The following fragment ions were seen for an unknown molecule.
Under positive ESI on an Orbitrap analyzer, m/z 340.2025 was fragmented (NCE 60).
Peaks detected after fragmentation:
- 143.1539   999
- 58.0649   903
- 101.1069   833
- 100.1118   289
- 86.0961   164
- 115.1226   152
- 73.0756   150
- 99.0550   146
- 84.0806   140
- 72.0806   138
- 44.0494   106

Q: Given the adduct [M+H]+, what is the neutral mass? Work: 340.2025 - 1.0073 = 339.1952 Da.
Searched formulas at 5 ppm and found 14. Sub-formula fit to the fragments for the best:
C20H25N3O2 +1.6 ppm, 100%
C17H26FN3O3 -1.8 ppm, 100%
C10H23F2N9O2 +2.8 ppm, 100%
C12H29N5O4S +3.5 ppm, 100%
While C17H26FN3O3 and C20H25N3O2 explain an equal share of the peaks, the assignment goes to C17H26FN3O3 (-1.8 ppm, RDBE 6).
What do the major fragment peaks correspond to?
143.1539 C8H19N2+, loss of C9H8FNO3
115.1226 C6H15N2+, loss of C11H12FNO3
101.1069 C5H13N2+, loss of C12H14FNO3
100.1118 C6H14N+, loss of C11H13FN2O3
99.0550 C4H7N2O+, loss of C13H20FNO2
86.0961 C5H12N+, loss of C12H15FN2O3
84.0806 C5H10N+, loss of C12H17FN2O3
73.0756 C3H9N2+, loss of C14H18FNO3
58.0649 C3H8N+, loss of C14H19FN2O3
Bond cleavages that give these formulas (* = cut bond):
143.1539 *N1CCCN(C(C)C)CC1
101.1069 *N1CCCN(*)CC1
58.0649 *N(*)C(C)C
Output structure COc1cc(F)c(NC(=O)N2CCCN(C(C)C)CC2)cc1OC, formula C17H26FN3O3.
